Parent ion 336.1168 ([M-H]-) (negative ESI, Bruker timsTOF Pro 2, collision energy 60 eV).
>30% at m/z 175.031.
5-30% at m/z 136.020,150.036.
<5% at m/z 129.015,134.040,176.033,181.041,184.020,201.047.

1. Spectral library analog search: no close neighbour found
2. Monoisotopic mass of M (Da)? 337.1238
3. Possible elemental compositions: C16H17F2N3O3 (+0.8 ppm), C8H21F2N5O5S (+2.8 ppm), C8H22ClF2N7OS (-6.6 ppm), C24H16FN (-7.7 ppm), C8H18F3N5O6 (+9.4 ppm); 61 CHNOPSFCl formulas within 10 ppm
4. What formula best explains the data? C16H17F2N3O3
5. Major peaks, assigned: 201.047 C11H6FN2O-; 184.020 C11H3FNO-; 181.041 C11H5N2O-
6. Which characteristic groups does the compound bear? alcohol, urea, benzene ring, pyridine, aryl fluoride
7. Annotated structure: CC(CO)N(C)C(=O)Nc1ccnc(Oc2ccc(F)cc2F)c1
